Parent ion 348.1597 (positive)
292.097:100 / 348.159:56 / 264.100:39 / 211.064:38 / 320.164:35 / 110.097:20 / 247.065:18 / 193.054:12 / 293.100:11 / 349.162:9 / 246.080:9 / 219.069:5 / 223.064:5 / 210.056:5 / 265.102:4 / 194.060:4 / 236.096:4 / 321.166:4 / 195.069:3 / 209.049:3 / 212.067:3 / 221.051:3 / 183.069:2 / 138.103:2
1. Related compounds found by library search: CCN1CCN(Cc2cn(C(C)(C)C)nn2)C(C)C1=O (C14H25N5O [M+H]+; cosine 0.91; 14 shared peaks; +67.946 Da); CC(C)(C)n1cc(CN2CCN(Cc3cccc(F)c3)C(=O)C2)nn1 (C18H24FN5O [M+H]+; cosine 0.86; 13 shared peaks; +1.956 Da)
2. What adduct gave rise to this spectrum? [M+H]+
3. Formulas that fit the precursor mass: C16H27Cl2N3O (-2.0 ppm), C10H21F4N7S (+2.6 ppm), C17H22ClN5O (+3.3 ppm), C10H18F5N7O (+9.0 ppm), C12H24F3N3O3S (+9.7 ppm); 59 CHNOPSFCl formulas within 10 ppm
4. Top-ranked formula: C17H22ClN5O
5. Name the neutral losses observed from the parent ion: CO (carbon monoxide) to 320.164, C4H8 (butene) to 292.097
6. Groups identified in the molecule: lactam; tertiary amine; benzene ring; piperazine; aryl chloride
7. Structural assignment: CC(C)(C)n1cc(CN2CCNC(=O)C2c2ccccc2Cl)nn1
8. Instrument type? Bruker timsTOF Pro 2
9. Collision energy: 20 eV
10. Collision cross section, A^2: 183.1
